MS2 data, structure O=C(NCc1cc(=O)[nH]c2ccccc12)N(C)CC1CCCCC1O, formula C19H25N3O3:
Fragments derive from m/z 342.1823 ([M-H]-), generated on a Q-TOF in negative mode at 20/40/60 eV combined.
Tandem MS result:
strong (>30%): 144.0460 199.0516 342.1830
medium (5-30%): 116.0515 140.1080 173.0727
weak (<5%): 95.0496 97.0661 171.0558
Collision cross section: 182.9
